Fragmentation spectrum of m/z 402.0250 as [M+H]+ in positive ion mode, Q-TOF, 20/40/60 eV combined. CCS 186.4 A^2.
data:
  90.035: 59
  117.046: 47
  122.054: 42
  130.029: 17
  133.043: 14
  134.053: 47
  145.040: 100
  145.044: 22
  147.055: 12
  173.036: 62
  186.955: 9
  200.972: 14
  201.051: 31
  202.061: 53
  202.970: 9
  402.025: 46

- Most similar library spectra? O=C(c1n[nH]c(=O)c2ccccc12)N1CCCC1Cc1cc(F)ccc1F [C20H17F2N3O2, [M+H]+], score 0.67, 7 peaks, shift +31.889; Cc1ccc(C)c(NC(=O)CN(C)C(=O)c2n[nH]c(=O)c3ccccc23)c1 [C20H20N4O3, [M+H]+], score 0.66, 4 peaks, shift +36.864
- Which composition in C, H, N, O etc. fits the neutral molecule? C18H13BrFN3O2
- Determine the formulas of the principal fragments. 202.061 C10H8N3O2+, 200.972 C8H7BrF+, 173.036 C9H5N2O2+, 145.040 C8H5N2O+, 134.053 C9H7F+, 133.043 C9H6F+, 130.029 C8H4NO+, 122.054 C8H7F+
- Canonical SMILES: O=C(NC1CC1c1ccc(Br)c(F)c1)c1n[nH]c(=O)c2ccccc12
